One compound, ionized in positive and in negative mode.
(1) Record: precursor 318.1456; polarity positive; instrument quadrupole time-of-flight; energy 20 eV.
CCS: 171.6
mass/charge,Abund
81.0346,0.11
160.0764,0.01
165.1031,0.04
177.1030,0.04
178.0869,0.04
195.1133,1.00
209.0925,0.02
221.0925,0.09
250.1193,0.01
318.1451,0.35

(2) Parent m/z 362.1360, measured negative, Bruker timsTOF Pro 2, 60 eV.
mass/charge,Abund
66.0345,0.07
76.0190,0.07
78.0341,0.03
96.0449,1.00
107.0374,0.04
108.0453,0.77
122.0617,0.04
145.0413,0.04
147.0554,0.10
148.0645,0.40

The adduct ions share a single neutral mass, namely 317.1383 from 318.1456 as [M+H]+; 317.1378 from 362.1360 as [M+HCOO]-.
Q: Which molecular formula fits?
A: C16H19N3O4
Q: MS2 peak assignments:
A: from the [M+HCOO]- precursor, 148.0645 C8H8N2O-; 147.0554 C8H7N2O-; 108.0453 C6H6NO-; 96.0449 C5H6NO-; 76.0190 C5H2N-
Q: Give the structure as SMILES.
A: C1(c2ccc(OC)nc2)OCCC1NC(=O)NCc1ccco1
